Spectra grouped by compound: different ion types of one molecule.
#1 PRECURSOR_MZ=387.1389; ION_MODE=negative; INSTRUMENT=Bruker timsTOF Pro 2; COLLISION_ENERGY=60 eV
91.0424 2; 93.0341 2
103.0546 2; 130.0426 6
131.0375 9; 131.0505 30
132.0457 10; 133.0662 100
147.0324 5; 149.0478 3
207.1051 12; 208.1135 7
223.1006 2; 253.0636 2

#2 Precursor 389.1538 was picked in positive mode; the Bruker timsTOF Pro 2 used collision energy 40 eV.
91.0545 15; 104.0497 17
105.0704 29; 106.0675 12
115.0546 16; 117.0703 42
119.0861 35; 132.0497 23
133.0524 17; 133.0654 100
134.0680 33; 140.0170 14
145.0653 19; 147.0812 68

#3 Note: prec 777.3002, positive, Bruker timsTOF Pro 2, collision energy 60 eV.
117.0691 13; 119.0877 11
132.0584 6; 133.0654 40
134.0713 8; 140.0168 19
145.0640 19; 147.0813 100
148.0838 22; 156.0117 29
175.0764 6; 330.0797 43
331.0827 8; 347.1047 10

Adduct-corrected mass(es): 388.1462 from 387.1389 as [M-H]-, 388.1465 from 389.1538 as [M+H]+, 388.1465 from 777.3002 as [2M+H]+.
FORMULA	C20H24N2O4S
FRAGMENTS	from the [M+H]+ precursor, 147.0812 C10H11O+, 133.0654 C9H9O+, 119.0861 C9H11+, 117.0703 C9H9+, 105.0704 C8H9+
NAME	2-(2,3-dihydro-1H-inden-5-yloxy)-N-{4-[(propan-2-yl)sulfamoyl]phenyl}acetamide
SMILES	CC(C)NS(=O)(=O)c1ccc(NC(=O)COc2ccc3c(c2)CCC3)cc1
